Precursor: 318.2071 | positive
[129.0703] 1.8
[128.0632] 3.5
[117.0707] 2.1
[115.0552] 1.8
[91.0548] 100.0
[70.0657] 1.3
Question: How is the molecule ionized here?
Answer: [M+H]+
Question: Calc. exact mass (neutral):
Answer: 317.1991
Question: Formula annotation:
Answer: C19H27NO3
Question: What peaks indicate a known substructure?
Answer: 91.0548 = benzyl/tropylium
Question: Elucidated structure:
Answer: O=C(CC1(CO)CC1)N1CCC(OCCCc2ccccc2)C1
Question: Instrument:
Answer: Bruker timsTOF Pro 2
Question: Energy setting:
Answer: 60 eV
Question: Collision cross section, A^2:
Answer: 176.6
